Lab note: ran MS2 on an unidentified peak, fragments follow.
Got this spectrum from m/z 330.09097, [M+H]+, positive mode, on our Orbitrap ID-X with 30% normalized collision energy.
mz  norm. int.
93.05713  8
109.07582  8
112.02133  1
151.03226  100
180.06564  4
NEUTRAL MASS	329.0834
FORMULA	C16H15N3O3S
RDBE	11
SMILES	COC(=O)c1cccc(C(=O)NC(=S)NCc2cccnc2)c1
